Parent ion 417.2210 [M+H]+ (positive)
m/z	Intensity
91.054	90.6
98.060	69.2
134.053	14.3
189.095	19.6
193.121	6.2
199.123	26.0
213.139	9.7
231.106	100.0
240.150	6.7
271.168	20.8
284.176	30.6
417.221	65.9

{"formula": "C21H26F2N6O", "precursor_ion": "C21H27F2N6O+", "fragments": "231.106 C9H13F2N4O+, 98.060 C5H8NO+, 91.054 C7H7+", "diagnostic_ions": "91.054 = benzyl/tropylium", "smiles": "Cc1nn(Cc2ccccc2)c(C)c1C1COCCN1Cc1ncnn1CC(F)F", "instrument": "Bruker timsTOF Pro 2", "collision_energy": "20/40/60 eV combined", "ccs": "192.6"}
